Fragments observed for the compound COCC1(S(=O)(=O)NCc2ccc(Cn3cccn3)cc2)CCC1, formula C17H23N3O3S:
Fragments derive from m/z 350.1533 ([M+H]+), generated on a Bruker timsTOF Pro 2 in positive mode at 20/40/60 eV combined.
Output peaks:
major | 91.055 [C7H7+], 119.074 [C8H9N+], 171.093 [C11H11N2+], 218.155
moderate | 118.066 [C8H8N+], 186.128, 282.117 [C14H20NO3S+], 350.155 [C17H24N3O3S+]
